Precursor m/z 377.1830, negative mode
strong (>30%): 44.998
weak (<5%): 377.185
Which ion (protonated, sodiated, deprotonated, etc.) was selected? [M+HCOO]-. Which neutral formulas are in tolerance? C17H24N4O3 (-0.1 ppm), C17H32O2S2 (+1.3 ppm), C14H28ClF3N2O (+1.7 ppm), C12H24F4N4O2 (+3.8 ppm); 14 CHNOPSFCl formulas within 5 ppm. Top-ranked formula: C17H24N4O3. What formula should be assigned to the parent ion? C18H25N4O5-. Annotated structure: CC(=O)NCC1CCn2ncc(C(=O)N3CCOCC34CC4)c2C1. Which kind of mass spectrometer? Orbitrap ID-X. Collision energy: 15% (normalized).
